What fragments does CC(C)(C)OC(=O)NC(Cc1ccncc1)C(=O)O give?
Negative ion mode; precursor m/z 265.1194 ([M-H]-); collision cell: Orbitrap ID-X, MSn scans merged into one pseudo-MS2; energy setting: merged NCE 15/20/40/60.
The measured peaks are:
41.9983 Th / 15
78.0349 Th / 22
92.0504 Th / 70
102.0350 Th / 2
104.0505 Th / 100
148.0403 Th / 79
191.0457 Th / 52
